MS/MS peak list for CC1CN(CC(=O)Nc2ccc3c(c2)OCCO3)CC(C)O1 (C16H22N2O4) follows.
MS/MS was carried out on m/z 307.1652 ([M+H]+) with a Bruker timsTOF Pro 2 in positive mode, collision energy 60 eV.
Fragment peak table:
strong (>30%): 128.1075 70.0653 110.0966 84.0807 71.0727
medium (5-30%): 85.0882 86.0605 95.0728 98.0964 86.0966 94.0655
weak (<5%): 72.0806 100.1124 97.0649 164.0717 80.0503 113.0833 152.0706
